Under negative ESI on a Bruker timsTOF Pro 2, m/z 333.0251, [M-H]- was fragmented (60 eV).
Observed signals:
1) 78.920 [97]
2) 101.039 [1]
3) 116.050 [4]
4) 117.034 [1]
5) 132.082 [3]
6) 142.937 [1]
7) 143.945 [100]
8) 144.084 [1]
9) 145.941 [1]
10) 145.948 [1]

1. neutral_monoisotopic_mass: 334.0317
2. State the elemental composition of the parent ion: C15H14BrN2O2-
3. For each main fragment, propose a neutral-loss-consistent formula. 143.945 C4H3BrN-, 116.050 C8H6N-, 78.920 Br-
4. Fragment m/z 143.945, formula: C4H3BrN-
5. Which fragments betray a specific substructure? 78.920 = bromide
6. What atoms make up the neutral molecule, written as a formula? C15H15BrN2O2
7. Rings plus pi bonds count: 9
8. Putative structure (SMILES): C1C(c2ccccc2)OCCN1C(=O)c1cc(Br)c[nH]1
9. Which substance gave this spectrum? 4-(4-bromo-1H-pyrrole-2-carbonyl)-2-phenylmorpholine
